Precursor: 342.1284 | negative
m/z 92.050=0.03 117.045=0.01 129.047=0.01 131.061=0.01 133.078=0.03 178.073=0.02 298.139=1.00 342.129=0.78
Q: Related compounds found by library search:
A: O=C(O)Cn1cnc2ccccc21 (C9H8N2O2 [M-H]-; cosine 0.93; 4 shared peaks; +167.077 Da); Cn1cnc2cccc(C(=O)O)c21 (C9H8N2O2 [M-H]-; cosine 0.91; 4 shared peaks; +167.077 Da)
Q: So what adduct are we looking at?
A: [M-H]-
Q: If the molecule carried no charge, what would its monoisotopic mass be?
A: 343.1354
Q: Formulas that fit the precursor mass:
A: C18H21N3O2S (+0.7 ppm), C13H22ClN7S (+3.2 ppm), C15H20ClF2N5 (-5.4 ppm), C10H20ClF2N7O2 (+6.3 ppm), C20H19F2NO2 (-7.9 ppm); 58 CHNOPSFCl formulas within 10 ppm
Q: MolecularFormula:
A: C18H21N3O2S
Q: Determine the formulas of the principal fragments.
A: 298.139 C17H20N3S-
Q: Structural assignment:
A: C1CN(Cc2ncccc2C(=O)O)CCC1c1nc2c(s1)CCC2
Q: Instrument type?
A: Bruker timsTOF Pro 2
Q: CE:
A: stepped 20/40/60 eV
Q: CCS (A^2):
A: 193.9
